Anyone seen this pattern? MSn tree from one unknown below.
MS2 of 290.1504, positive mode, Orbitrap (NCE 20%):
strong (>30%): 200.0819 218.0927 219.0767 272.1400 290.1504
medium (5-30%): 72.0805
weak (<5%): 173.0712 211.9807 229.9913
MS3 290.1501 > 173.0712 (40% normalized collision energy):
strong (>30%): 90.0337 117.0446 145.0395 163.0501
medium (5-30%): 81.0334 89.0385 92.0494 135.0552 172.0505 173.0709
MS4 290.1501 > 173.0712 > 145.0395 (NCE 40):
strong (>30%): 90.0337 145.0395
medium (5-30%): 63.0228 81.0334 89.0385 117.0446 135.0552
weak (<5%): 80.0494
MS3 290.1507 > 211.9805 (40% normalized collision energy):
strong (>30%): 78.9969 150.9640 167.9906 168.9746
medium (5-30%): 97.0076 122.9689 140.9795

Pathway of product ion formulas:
C15H20N3O3+ -(C5H11NO2)-> C10H9N2O+ -(C2H4)-> C8H5N2O+
ADDUCT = [M+H]+
FORMULA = C15H19N3O3
SMILES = CCn1nc(C(=O)NC(C)(C)CO)c(=O)c2ccccc21
